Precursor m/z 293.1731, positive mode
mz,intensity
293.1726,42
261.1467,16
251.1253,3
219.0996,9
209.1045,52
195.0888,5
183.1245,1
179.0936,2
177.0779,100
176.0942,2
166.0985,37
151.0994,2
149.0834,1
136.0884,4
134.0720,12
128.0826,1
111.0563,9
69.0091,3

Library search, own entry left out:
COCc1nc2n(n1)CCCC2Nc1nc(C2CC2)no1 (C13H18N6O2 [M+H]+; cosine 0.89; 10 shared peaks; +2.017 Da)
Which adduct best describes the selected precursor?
[M+H]+
Q: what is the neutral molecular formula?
C13H20N6O2
What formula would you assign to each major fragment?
261.1467 C12H17N6O+, 219.0996 C9H11N6O+, 166.0985 C8H12N3O+, 136.0884 C7H10N3+, 134.0720 C7H8N3+, 111.0563 C5H7N2O+, 69.0091 C2HN2O+
SMILES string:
COCc1nc2n(n1)CCCC2Nc1nc(C(C)C)no1
Molecule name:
N-[2-(methoxymethyl)-5H,6H,7H,8H-[1,2,4]triazolo[1,5-a]pyridin-8-yl]-3-(propan-2-yl)-1,2,4-oxadiazol-5-amine
Instrument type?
Bruker timsTOF Pro 2
Energy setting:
20 eV
